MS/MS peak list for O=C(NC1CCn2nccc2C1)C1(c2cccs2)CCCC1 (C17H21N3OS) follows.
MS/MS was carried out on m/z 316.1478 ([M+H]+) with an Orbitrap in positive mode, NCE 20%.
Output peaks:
**high [over 30%]** 121.0759 [C7H9N2+]	316.1475 [C17H22N3OS+]
**mid [5 to 30%]** 151.0575 [C9H11S+]
**low [up to 5%]** 138.1025 [C7H12N3+]	196.0790 [C10H14NOS+]
